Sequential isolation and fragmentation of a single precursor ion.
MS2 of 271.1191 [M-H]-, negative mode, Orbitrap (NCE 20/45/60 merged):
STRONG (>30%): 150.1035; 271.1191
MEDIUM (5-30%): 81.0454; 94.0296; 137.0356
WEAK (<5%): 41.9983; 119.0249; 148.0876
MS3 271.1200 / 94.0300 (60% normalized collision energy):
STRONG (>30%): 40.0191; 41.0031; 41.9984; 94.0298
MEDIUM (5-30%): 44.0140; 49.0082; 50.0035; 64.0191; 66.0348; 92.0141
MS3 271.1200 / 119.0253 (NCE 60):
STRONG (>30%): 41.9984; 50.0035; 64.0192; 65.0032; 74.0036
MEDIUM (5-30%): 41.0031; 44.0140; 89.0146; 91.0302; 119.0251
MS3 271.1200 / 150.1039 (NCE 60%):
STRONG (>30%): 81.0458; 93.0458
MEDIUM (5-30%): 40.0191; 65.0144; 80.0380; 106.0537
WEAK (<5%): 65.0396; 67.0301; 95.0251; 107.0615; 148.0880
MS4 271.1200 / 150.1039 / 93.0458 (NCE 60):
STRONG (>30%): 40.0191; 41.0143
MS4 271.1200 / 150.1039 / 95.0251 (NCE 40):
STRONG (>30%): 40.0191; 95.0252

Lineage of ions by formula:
C14H15N4O2-, minus C9H11N3O gives C5H4NO-
C14H15N4O2-, minus C8H12N2O gives C6H3N2O-
C14H15N4O2-, minus C6H3NO2 gives C8H12N3-, minus C3H7N gives C5H5N2-
Formula: C14H16N4O2
Structure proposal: [nH]1nccc1C1CCCN(C(=O)c2ccc[nH]c2=O)C1
Any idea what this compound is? 3-[3-(1H-pyrazol-5-yl)piperidine-1-carbonyl]pyridin-2-ol
